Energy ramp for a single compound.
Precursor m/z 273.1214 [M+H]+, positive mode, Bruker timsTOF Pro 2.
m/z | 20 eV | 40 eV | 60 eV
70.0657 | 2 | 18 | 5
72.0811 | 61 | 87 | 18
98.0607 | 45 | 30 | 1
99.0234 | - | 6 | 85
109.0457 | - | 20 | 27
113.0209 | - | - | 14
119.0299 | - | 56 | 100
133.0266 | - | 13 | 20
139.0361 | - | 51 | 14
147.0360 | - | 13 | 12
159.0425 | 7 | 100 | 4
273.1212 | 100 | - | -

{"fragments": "159.0425 C8H6F3+; 133.0266 C6H4F3+; 98.0607 C5H8NO+; 72.0811 C4H10N+; 70.0657 C4H8N+", "formula": "C13H15F3N2O", "smiles": "c1c(CCNC(=O)N(C)CC=C)cc(F)c(F)c1F"}
